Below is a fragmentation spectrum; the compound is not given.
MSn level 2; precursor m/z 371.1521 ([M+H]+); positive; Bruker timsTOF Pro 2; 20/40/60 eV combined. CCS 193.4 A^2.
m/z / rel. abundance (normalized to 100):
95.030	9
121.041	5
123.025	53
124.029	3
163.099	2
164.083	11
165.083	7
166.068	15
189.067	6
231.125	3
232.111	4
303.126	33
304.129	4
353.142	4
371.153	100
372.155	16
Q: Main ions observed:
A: 303.126 C15H16FN4O2+, 166.068 C9H9FNO+, 165.083 C9H10FN2+, 123.025 C7H4FO+, 95.030 C6H4F+
Q: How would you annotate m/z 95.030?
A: C6H4F+
Q: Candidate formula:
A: C19H19FN4O3
Q: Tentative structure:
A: c1ccc(C(=O)NCCNC(=O)c2ccnc(NC(=O)C3CC3)c2)c(F)c1
